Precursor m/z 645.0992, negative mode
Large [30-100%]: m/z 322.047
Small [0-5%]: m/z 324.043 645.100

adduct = [2M-H]-
formula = C13H13ClF3NO3
fragments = 322.047 C13H12ClF3NO3-
instrument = Bruker timsTOF Pro 2
collision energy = 20 eV
ccs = 231.6
